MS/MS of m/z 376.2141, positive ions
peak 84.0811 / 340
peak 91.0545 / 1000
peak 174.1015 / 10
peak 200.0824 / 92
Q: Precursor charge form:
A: [M+H]+
Q: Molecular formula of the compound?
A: C22H25N5O
Q: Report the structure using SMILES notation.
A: O=C(Nc1ccn(Cc2ccccc2)n1)N1CCCC(Nc2ccccc2)C1
Q: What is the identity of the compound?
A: N-(1-benzyl-1H-pyrazol-3-yl)-3-(phenylamino)piperidine-1-carboxamide
Q: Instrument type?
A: Bruker timsTOF Pro 2
Q: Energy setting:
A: 40 eV
Q: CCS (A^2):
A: 189.2
